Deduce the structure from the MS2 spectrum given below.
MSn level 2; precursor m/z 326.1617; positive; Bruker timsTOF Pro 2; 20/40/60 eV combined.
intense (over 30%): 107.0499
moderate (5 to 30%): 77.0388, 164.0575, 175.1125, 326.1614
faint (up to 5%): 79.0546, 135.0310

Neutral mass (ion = [M+H]+): 326.1617 - 1.0073 = 325.1544 Da.
31 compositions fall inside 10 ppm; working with C17H19N5O2 (+1.7 ppm; RDBE 11).
Explained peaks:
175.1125 C12H15O+, loss of C5H5N5O
164.0575 C6H6N5O+, loss of C11H14O
135.0310 C5H3N4O+, loss of C12H17NO
107.0499 C7H7O+, loss of C10H13N5O; hydroxybenzyl
77.0388 C6H5+, loss of C11H15N5O2; phenyl
Substructure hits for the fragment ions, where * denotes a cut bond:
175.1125 *Cc1ccc(OC2CCCC2)cc1
164.0575 *CNc1nc(=O)c2cn[nH]c2[nH]1
135.0310 *c1nc(=O)c2cn[nH]c2[nH]1
107.0499 *Cc1ccc(O*)cc1
Note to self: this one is c12cn[nH]c1[nH]c(NCc1ccc(OC3CCCC3)cc1)nc2=O, C17H19N5O2.
Other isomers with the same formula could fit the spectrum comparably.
